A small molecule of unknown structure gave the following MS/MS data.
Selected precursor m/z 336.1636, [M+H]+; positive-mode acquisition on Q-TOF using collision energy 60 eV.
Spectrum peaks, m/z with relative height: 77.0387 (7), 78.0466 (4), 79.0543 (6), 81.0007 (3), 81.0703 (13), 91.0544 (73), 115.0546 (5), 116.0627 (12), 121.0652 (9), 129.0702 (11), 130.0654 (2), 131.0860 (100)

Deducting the [M+H]+ adduct from the precursor gives 336.1636 - 1.0073 = 335.1563 Da.
Formula: C18H25NO3S, +2.4 ppm, RDBE 7 (one of 35 candidates at 10 ppm).
Fragment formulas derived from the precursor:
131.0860 C10H11+, loss of C8H15NO3S
129.0702 C10H9+, loss of C8H17NO3S
116.0627 C9H8+, loss of C9H18NO3S
91.0544 C7H7+, loss of C11H19NO3S; benzyl/tropylium
81.0703 C6H9+, loss of C12H17NO3S
Annotated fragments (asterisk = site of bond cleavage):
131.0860 *C1CCCc2ccccc21
129.0702 *C1CCCc2ccccc21
116.0627 *CCCc1ccccc1*
91.0544 *Cc1ccccc1*
Assigned: N-(3-methanesulfonylcyclohexyl)-1,2,3,4-tetrahydronaphthalene-1-carboxamide / C18H25NO3S / CS(=O)(=O)C1CCCC(NC(=O)C2CCCc3ccccc32)C1
